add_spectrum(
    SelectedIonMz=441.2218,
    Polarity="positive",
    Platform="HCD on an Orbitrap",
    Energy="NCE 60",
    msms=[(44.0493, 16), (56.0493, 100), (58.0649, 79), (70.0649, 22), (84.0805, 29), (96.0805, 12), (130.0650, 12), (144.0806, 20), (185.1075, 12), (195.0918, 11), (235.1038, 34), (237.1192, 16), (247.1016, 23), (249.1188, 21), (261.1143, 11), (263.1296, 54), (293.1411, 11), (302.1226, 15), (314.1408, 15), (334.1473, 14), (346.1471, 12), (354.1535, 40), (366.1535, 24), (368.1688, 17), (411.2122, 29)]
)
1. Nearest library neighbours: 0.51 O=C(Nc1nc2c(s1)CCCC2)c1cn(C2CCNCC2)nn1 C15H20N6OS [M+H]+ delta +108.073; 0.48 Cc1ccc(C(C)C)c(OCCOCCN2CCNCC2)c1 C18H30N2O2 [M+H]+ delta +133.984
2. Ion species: [M+H]+
3. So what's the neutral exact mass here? 440.2136
4. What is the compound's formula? C23H26F2N6O
5. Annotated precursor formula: C23H27F2N6O+
6. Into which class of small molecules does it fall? Amines
7. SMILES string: N#Cc1ccnc(Nc2cc(C3CCN(C4COC4)CC3)cc(N3CCC(F)(F)C3)n2)c1
